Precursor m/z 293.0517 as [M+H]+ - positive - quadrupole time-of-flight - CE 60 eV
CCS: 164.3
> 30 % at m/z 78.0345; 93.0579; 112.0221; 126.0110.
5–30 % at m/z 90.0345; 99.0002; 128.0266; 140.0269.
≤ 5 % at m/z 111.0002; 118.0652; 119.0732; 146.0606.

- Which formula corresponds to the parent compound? C14H13ClN2OS
- SMILES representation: O=C(CCSc1ccccn1)Nc1ccccc1Cl
